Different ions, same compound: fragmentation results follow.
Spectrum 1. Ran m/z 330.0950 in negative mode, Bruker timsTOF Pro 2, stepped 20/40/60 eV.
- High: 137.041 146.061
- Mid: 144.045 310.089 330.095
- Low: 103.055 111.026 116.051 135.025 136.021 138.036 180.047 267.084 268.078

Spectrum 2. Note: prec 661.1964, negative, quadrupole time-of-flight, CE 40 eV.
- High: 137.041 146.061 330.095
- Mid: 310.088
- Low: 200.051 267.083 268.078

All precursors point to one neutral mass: 331.1023 from 330.0950 as [M-H]-; 331.1018 from 661.1964 as [2M-H]-.
1. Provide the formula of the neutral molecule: C18H15F2NO3
2. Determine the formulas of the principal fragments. from the [M-H]- precursor, 310.089 C18H13FNO3-, 146.061 C9H8NO-, 144.045 C9H6NO-, 137.041 C8H6FO-
3. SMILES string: O=C(O)CC(NC(=O)C1Cc2ccccc21)c1ccc(F)cc1F
